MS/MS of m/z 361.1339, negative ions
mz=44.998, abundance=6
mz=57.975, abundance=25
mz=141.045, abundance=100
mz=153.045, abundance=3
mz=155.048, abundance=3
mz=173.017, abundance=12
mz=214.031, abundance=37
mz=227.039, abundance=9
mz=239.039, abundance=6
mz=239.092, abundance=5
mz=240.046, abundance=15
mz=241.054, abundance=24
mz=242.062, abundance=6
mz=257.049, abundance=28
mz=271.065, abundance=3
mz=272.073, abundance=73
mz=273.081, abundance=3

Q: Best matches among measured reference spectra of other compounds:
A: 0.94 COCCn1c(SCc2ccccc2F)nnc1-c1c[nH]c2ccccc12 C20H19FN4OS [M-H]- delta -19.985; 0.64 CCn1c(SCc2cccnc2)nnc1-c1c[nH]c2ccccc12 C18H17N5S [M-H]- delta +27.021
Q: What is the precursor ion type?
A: [M+HCOO]-
Q: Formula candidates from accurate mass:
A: C16H20N4OS (-0.3 ppm), C8H24N6O3S2 (+1.8 ppm), C9H17FN10S (+4.6 ppm), C13H26F2O2S2 (+4.6 ppm); 23 CHNOPSFCl formulas within 5 ppm
Q: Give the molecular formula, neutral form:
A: C16H20N4OS
Q: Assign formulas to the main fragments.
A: 257.049 C12H9N4OS-; 241.054 C12H9N4S-; 227.039 C11H7N4S-
Q: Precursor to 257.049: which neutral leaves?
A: C5H12O2
Q: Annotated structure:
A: COCCn1c(SC(C)C)nnc1-c1c[nH]c2ccccc12
Q: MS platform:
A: Orbitrap ID-X
Q: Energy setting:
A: 60% (normalized)
